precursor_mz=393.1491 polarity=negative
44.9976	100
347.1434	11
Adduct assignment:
[M+HCOO]-
Possible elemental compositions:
C18H24N2O3S (+0.4 ppm), C21H20F4 (+2.3 ppm), C18H22ClFN4 (-2.3 ppm), C13H19F3N6O2 (-3.6 ppm); 37 CHNOPSFCl formulas within 5 ppm
Which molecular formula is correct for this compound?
C18H24N2O3S
What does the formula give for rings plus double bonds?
8
Predicted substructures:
amide, thiophene
Enter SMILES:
Cc1noc(C)c1CCC(=O)NCC1(c2ccsc2)CCOCC1
Instrument:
Orbitrap ID-X
Collision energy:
20% (normalized)
